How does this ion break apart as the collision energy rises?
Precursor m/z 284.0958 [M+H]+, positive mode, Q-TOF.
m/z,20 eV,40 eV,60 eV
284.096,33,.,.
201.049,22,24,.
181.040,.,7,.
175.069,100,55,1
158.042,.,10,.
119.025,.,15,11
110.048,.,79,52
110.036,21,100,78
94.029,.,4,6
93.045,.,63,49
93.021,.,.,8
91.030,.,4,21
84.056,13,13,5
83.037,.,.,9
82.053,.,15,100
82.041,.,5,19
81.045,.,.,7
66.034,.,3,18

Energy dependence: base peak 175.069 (C7H9F2N2O+) at low CE -> 82.053 (C4H6N2+) at high CE.
1. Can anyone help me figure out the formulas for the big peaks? 201.049 C8H7F2N2O2+; 175.069 C7H9F2N2O+; 158.042 C7H6F2NO+; 84.056 C3H6N3+; 82.053 C4H6N2+; 82.041 C3H4N3+; 66.034 C4H4N+
2. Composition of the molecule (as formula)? C11H11F2N5O2
3. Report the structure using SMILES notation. O=C(Nc1cn[nH]c1)Nc1cccc(OCC(F)F)n1
